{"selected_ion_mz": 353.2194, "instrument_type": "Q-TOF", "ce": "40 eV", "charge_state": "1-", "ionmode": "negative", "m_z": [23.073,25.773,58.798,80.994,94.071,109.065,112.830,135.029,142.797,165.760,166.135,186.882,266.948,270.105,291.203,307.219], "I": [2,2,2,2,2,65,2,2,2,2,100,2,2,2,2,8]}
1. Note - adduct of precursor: [M+HCOO]-
2. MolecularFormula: C16H28N4O2
3. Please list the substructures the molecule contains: urea, pyrazole
4. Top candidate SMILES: CCc1c(NC(=O)NC2(C)CCOCC2)cnn1CC(C)C
